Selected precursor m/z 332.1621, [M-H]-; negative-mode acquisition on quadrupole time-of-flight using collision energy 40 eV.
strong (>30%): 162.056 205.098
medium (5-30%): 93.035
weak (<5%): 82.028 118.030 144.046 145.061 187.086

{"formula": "C17H23N3O4", "smiles": "O=C(CN1CCOCC1)N1CCN(C(=O)c2ccccc2O)CC1"}
